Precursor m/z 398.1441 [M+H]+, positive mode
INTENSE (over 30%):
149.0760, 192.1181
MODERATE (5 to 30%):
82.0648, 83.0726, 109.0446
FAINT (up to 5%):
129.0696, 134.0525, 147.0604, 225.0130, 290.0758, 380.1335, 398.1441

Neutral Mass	397.1373
Formula	C20H20FN5OS
Groups	tertiary amine; benzene ring; pyrrolidine; thiophene; pyrimidine; aryl fluoride
Smiles	Cn1c(=O)c2sccc2n2c(CN3CCC(Cc4ccc(F)cc4)C3)nnc12
Instrument	Orbitrap ID-X
Collision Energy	NCE 15/20/30/60 merged
